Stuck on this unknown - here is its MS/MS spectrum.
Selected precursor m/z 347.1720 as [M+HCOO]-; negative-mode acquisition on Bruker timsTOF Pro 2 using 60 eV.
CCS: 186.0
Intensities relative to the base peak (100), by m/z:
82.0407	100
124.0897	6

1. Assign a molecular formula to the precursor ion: C17H23N4O4-
2. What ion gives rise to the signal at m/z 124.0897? C6H10N3-
3. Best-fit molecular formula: C16H22N4O2
4. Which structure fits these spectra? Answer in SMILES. CC(C)n1nccc1NC(=O)NC(CO)Cc1ccccc1
